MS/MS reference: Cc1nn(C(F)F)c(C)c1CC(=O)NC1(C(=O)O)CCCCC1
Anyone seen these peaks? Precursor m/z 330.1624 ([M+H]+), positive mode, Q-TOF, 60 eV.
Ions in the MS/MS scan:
{68.0501 / 5% | 79.0547 / 4% | 81.0702 / 9% | 92.0504 / 2% | 95.0613 / 3% | 98.0972 / 25% | 100.0193 / 8% | 108.0692 / 2% | 109.0769 / 100% | 119.0579 / 3% | 135.9956 / 17% | 137.0725 / 6% | 139.0675 / 9% | 154.0983 / 4% | 159.0737 / 45% | 163.9908 / 19% | 164.0023 / 8% | 184.0884 / 5% | 187.0686 / 3% | 204.0951 / 4%}
CCS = 177.2
